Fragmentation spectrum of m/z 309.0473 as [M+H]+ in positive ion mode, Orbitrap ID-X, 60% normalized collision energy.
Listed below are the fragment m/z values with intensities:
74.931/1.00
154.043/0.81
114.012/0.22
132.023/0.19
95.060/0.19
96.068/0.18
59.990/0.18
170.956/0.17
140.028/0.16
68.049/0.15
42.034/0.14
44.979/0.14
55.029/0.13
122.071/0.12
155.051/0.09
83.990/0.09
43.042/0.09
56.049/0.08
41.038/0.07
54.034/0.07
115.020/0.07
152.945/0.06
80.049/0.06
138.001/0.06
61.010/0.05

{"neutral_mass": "308.0402", "formula": "C12H12N4O2S2", "smiles": "[nH]1nc(CSc2ccccc2[N+](=O)[O-])n(CC=C)c1=S"}
